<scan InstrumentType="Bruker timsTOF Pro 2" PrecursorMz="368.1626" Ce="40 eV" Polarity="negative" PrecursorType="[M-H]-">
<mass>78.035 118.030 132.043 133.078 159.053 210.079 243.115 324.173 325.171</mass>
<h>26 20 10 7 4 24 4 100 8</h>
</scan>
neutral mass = 369.1689
precursor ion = C20H22N3O4-
fragments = 324.173 C19H22N3O2-, 118.030 C7H4NO-, 78.035 C5H4N-
neutral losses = CO2 (carbon dioxide) to 324.173
formula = C20H23N3O4
rdbe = 11
groups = carboxylic acid; amide; alcohol; tertiary amine; benzene ring; pyridine; piperidine
smiles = c1cc(C(=O)Nc2cccc(CN3CCC(CO)CC3)c2)cnc1C(=O)O
